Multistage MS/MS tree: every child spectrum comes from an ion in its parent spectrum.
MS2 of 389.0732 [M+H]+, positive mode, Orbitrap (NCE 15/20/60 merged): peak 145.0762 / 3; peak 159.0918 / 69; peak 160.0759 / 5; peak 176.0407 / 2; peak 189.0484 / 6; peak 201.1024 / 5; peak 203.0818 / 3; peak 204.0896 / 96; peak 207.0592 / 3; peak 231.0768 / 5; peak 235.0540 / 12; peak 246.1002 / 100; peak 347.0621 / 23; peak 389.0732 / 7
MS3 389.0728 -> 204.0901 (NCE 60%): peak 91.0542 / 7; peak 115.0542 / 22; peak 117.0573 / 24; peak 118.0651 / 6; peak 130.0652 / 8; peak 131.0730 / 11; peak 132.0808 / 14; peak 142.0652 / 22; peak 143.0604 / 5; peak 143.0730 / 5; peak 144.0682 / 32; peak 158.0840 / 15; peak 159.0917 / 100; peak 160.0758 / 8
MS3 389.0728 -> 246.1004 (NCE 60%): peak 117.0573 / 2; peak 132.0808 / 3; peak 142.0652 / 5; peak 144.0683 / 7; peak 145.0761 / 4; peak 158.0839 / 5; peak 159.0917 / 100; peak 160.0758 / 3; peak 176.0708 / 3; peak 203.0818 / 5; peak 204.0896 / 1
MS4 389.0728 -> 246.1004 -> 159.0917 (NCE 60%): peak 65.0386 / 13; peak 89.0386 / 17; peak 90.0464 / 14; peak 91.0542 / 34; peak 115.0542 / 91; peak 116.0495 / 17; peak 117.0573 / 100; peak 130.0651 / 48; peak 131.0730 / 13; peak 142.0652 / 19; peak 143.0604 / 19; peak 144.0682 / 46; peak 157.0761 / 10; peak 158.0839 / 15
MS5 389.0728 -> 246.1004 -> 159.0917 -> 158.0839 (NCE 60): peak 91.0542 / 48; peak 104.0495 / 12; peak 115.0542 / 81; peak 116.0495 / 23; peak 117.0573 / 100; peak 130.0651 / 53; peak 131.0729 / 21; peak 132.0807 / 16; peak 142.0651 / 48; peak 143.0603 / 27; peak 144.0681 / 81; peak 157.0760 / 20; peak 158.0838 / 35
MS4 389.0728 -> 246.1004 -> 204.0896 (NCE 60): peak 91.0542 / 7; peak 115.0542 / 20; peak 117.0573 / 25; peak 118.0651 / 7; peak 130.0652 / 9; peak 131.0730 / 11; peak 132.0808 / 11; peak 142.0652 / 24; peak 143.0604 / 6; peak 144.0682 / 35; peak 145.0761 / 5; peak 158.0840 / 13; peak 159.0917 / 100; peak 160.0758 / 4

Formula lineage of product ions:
C19H18ClN2O3S+ -(C8H6ClOS)-> C11H12N2O2+
C19H18ClN2O3S+ -(C6H4ClS)-> C13H14N2O3+ -(C3H3O3)-> C10H11N2+ -(H)-> C10H10N2+
C19H18ClN2O3S+ -(C6H4ClS)-> C13H14N2O3+ -(C2H2O)-> C11H12N2O2+
Question: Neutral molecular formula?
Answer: C19H17ClN2O3S
Question: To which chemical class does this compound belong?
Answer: Indoles and derivatives / Indolyl carboxylic acids and derivatives
Question: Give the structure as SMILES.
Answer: CC(=O)Nc1cccc2c1c(Sc1ccc(Cl)cc1)c(C)n2CC(=O)O
